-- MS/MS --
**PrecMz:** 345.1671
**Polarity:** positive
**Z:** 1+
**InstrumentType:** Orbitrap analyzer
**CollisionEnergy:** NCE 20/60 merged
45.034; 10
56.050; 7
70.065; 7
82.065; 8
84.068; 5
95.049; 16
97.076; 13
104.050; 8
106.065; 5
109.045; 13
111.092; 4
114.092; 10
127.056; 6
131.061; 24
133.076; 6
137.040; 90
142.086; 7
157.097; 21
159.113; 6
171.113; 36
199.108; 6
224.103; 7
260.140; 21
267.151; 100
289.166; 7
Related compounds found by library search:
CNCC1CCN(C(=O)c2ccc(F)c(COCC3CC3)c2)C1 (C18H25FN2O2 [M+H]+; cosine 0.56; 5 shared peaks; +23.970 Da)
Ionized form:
[M+H]+
Candidate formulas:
C16H25F5S (+0.3 ppm), C16H20N6O3 (+0.4 ppm), C12H25FN2O8 (+1.0 ppm), C16H28N2O2S2 (+1.8 ppm), C11H23F3N6OS (-2.3 ppm); 31 CHNOPSFCl formulas within 5 ppm
Molecular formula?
C16H20N6O3
Key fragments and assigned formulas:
171.113 C8H15N2O2+; 157.097 C7H13N2O2+; 95.049 C6H7O+
Proposed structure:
N1(C(=O)COC)CCN(C(=O)Cn2nnnc2-c2ccccc2)CC1
